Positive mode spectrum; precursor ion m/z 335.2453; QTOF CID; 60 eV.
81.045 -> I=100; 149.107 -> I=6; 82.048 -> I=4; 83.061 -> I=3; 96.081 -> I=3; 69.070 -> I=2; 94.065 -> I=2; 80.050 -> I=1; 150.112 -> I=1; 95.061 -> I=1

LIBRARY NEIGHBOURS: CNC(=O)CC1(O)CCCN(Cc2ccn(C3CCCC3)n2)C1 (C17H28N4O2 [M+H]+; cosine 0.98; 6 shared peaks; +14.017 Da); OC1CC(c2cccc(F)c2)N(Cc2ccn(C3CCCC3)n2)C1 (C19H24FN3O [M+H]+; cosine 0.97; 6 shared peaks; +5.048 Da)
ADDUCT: [M+H]+
FORMULA: C18H30N4O2
PRECURSOR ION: C18H31N4O2+
SMILES: CN(C)C(=O)CC1(O)CCCN(Cc2ccn(C3CCCC3)n2)C1
